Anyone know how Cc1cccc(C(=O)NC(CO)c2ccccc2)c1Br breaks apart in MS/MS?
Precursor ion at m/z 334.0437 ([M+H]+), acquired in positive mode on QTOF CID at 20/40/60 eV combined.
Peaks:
77.039:7 = C6H5+
79.055:3 = C6H7+
89.039:7 = C7H5+
90.047:14 = C7H6+
91.055:9 = C7H7+
92.062:7 = C7H8+
103.055:26 = C8H7+
121.065:9 = C8H9O+
168.965:33 = C7H6Br+
170.981:7 = C7H8Br+
196.960:100 = C8H6BrO+
213.987:58 = C8H9BrNO+
CCS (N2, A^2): 166.2
